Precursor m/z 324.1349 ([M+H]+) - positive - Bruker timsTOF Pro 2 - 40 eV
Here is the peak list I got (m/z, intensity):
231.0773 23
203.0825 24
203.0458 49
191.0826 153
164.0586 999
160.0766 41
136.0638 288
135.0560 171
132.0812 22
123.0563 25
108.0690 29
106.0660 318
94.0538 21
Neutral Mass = 323.1270
Precursor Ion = C18H18N3O3+
Fragments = 203.0458 C10H7N2O3+; 191.0826 C10H11N2O2+; 164.0586 C8H8N2O2+; 160.0766 C10H10NO+; 136.0638 C7H8N2O+; 135.0560 C7H7N2O+; 106.0660 C7H8N+
Formula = C18H17N3O3
Rdbe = 12
Groups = lactam, aniline nitrogen, benzene ring
Smiles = O=C1COc2cc(NC3CCN(c4ccccc4)C3=O)ccc2N1
